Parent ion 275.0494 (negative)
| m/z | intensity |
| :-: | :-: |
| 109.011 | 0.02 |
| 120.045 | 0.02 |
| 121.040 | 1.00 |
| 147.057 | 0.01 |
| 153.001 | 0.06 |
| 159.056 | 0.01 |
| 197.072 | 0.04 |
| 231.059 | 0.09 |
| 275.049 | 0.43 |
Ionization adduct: [M-H]-
Monoisotopic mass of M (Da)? 276.0569
So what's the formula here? C13H12N2O3S
Identify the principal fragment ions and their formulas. 231.059 C12H11N2OS-; 153.001 C7H5O2S-; 121.040 C6H5N2O-
Identify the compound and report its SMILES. c1ccsc1C(CC(=O)O)NC(=O)c1cccnc1
Which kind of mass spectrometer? Bruker timsTOF Pro 2
Which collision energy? 20 eV
CCS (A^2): 173.4
